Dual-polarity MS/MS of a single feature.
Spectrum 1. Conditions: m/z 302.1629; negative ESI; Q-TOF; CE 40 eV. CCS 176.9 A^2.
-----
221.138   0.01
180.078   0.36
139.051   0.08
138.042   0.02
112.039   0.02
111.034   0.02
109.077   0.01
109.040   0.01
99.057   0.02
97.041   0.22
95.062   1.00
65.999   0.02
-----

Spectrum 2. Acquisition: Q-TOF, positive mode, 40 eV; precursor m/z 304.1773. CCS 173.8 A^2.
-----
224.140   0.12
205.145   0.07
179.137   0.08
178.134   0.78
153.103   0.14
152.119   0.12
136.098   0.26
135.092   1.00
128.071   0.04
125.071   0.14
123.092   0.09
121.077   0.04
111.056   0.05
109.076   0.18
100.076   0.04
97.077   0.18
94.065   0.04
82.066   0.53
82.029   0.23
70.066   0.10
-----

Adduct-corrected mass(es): 303.1702 from 302.1629 as [M-H]-, 303.1700 from 304.1773 as [M+H]+.
Q: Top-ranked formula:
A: C15H21N5O2
Q: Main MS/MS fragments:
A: from the [M-H]- precursor, 180.078 C8H10N3O2-, 139.051 C6H7N2O2-, 97.041 C4H5N2O-, 95.062 C5H7N2-
Q: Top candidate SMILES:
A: Cc1cc(NC(=O)C(C)N2CC(n3nc(C)cc3C)C2)on1
